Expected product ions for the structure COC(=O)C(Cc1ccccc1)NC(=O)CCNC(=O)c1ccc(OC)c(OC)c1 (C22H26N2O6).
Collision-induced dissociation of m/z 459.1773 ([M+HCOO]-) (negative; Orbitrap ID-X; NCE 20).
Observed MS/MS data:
* (44.998 25) CHO2-
* (144.081 2)
* (180.065 74)
* (200.070 52)
* (251.102 3)
* (381.143 100)
* (413.184 45)
